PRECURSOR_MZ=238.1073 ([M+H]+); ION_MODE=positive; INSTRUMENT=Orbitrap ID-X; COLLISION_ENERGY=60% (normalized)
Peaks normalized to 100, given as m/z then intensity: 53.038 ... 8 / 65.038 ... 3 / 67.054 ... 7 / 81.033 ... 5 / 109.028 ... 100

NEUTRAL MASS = 237.1001
FORMULA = C12H15NO4
FRAGMENTS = 109.028 C6H5O2+, 67.054 C5H7+, 53.038 C4H5+
GROUPS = carboxylic acid; amide; furan
SMILES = Cc1ccoc1C(=O)NC1CCC(C(=O)O)C1
